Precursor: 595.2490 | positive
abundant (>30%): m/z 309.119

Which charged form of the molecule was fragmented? [2M+Na]+
Q: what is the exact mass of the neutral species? 286.1293
What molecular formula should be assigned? C14H17F3N2O
Rings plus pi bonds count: 6
Instrument: Bruker timsTOF Pro 2
Collision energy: 20 eV
Collision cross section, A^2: 229.7
